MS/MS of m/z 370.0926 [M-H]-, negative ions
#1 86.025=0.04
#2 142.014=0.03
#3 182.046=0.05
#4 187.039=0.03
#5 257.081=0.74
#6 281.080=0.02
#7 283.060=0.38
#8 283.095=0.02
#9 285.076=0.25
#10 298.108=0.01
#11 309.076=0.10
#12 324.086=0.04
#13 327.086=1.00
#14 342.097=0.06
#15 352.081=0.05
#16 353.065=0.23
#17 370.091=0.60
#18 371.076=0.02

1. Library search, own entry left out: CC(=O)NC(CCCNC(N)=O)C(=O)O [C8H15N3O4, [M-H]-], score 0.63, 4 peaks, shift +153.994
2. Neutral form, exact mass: 371.1005
3. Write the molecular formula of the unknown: C19H17NO7
4. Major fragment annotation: 353.065 C19H13O7-; 327.086 C18H15O6-; 285.076 C16H13O5-; 283.060 C16H11O5-; 257.081 C15H13O4-
5. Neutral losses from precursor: H3N (ammonia) to 353.065; CHNO (isocyanic acid) to 327.086
6. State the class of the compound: Tetracyclines
7. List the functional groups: amide; ketone; phenol; alcohol; benzene ring
8. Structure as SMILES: c12cccc(O)c1C(O)=C1C(=O)C3(O)C(O)=C(C(N)=O)C(=O)CC3CC1C2
9. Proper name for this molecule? Incyclinide
10. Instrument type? Orbitrap ID-X
11. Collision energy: NCE 20%
